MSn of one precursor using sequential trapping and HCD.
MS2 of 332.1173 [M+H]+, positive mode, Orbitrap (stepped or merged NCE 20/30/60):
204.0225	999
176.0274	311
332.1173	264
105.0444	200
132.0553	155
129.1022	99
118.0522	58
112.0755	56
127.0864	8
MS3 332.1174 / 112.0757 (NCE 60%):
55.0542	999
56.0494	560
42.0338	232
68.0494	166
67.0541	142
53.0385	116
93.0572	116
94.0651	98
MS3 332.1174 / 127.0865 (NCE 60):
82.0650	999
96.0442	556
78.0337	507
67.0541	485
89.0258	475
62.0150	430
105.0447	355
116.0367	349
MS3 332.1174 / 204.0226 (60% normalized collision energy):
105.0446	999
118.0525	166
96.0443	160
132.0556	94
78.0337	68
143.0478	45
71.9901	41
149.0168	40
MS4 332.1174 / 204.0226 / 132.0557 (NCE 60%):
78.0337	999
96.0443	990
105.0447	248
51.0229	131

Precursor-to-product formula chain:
C15H18N5O2S+, minus C9H8N4OS gives C6H10NO+
C15H18N5O2S+, minus C9H7N3OS gives C6H11N2O+
C15H18N5O2S+, minus C6H12N2O gives C9H6N3OS+
Q: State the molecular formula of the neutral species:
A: C15H17N5O2S
Q: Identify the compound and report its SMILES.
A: NC(=O)C1CCN(C(=O)c2snc(-c3ccccn3)c2N)CC1
Q: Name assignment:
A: 1-[4-AMINO-3-(PYRIDIN-2-YL)-1,2-THIAZOLE-5-CARBONYL]PIPERIDINE-4-CARBOXAMIDE
